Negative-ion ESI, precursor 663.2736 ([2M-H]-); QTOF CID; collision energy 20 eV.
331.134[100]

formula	C14H24N2O5S
